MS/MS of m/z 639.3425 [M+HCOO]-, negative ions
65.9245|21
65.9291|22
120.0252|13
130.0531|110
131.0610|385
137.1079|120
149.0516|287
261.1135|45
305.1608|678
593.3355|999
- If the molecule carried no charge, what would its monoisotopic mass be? 594.3442
- Which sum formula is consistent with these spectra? C31H43FN8O3
- MS2 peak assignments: 593.3355 C31H42FN8O3-; 137.1079 C8H13N2-; 131.0610 C8H7N2-
- What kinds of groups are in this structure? amide, primary amine, aniline nitrogen, benzene ring, aryl fluoride
- So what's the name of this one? AP-III-a4
- Identify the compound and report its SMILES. NCCOCCOCCNC(=O)Cc1ccc(Nc2nc(NCc3ccc(F)cc3)nc(NCC3CCCCC3)n2)cc1
- Instrument: Orbitrap ID-X
- CE: merged NCE 15/20/60
